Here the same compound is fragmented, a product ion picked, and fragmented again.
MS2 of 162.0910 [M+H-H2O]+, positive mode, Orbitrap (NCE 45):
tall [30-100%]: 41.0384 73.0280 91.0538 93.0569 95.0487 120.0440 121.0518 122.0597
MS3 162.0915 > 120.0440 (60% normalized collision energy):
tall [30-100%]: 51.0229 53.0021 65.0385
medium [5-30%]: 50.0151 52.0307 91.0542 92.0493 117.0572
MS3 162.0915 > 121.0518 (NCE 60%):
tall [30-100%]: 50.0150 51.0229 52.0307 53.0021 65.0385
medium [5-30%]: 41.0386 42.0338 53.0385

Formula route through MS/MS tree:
C10H12NO+ -(C3H6)-> C7H6NO+
C10H12NO+ -(C3H5)-> C7H7NO+
formula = C10H13NO2
smiles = C(=O)(O)c1cc(C)n(C2CC2)c1C
